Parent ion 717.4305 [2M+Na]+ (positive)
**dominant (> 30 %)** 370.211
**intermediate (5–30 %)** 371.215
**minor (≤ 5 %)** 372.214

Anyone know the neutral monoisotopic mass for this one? 347.2209. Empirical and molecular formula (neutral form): C19H29N3O3. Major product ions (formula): 370.211 C19H29N3NaO3+. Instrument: Bruker timsTOF Pro 2. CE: 40 eV. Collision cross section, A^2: 282.5.
